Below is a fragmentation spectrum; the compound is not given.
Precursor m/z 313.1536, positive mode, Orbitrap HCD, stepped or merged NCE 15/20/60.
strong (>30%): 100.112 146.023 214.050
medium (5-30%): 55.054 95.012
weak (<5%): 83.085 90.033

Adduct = [M+H]+
Formula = C18H20N2O3
Smiles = CC1CCCN(C(=O)c2ccccc2NC(=O)c2ccco2)C1
